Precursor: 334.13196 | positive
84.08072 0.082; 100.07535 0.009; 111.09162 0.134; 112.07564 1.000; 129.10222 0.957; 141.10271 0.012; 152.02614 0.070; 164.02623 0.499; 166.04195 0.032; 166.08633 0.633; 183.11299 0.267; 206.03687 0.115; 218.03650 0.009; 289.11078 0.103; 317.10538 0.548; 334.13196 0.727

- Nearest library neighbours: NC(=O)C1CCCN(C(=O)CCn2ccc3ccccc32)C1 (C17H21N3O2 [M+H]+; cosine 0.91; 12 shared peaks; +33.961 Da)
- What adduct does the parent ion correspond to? [M+H]+
- Which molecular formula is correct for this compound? C17H20ClN3O2
- Diagnostic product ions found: 84.08072 = tetrahydropyridinium (piperidine type)
- Can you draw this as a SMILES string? NC(=O)C1CCCN(C(=O)CCn2ccc3cc(Cl)ccc32)C1
- Instrument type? Orbitrap ID-X
- Collision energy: 20% (normalized)
